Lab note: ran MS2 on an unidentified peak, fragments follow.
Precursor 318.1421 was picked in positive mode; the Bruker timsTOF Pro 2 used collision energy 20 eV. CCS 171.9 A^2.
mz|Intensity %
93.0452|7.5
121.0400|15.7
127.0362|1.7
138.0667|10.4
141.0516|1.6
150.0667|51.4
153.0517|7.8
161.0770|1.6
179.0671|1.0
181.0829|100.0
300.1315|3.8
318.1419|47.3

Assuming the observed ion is [M+H]+, M is 318.1421 - 1.0073 = 317.1348 Da.
Candidates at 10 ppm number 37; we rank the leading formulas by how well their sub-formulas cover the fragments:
C12H23N5OS2 +1.3 ppm, 99%
C17H17F2N3O +2.7 ppm, 99%
C14H18F3N3O2 -0.9 ppm, 97%
C14H21F2N3OS -7.9 ppm, 97%
C11H19N5O6 +4.1 ppm, 94%
Both C17H17F2N3O and C12H23N5OS2 annotate the same product ions, yet the formula is C17H17F2N3O (+2.7 ppm, RDBE 10).
Fragment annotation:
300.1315 C17H16F2N3+, loss of water (H2O)
181.0829 C11H11F2+, loss of C6H7N3O
153.0517 C9H7F2+, loss of C8H11N3O
150.0667 C7H8N3O+, loss of C10H10F2
138.0667 C6H8N3O+, loss of C11H10F2
121.0400 C6H5N2O+, loss of C11H13F2N
93.0452 C5H5N2+, loss of C12H13F2NO
Likely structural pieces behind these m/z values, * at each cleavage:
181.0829 *CCC(c1ccc(F)c(F)c1)C(*)C
150.0667 *CN(*)C(=O)c1nccnc1C
138.0667 *N(*)C(=O)c1nccnc1C
121.0400 *C(=O)c1nccnc1C
Our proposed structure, Cc1nccnc1C(=O)N1CCC(c2ccc(F)c(F)c2)C1C, matches the formula C17H17F2N3O.
